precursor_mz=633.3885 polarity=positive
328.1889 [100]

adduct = [2M+Na]+
formula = C18H27NO3
precursor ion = C36H54N2NaO6+
instrument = Bruker timsTOF Pro 2
collision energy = 20 eV
ccs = 246.1
